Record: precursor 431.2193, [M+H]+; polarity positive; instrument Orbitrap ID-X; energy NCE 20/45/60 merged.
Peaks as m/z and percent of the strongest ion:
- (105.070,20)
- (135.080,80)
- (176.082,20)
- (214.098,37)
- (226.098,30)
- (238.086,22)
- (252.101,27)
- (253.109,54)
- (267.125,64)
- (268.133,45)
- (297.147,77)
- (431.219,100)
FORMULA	C24H26N6O2
SMILES	COc1ccc(C(C)Nc2nnc(-c3ccc(-n4cnc(C)c4)c(OC)n3)cc2C)cc1
NAME	A beta 42-IN-2
